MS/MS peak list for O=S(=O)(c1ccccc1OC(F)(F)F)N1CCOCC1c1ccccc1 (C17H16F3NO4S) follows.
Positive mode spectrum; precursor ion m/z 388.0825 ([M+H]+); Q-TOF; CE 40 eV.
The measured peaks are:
mass/charge | rel. int.
75.024 | 0.602
89.057 | 0.212
103.054 | 0.267
111.024 | 1.000
124.038 | 0.604
132.081 | 0.251
188.072 | 0.606
188.078 | 0.208
212.999 | 0.309
224.982 | 0.378
300.070 | 0.312
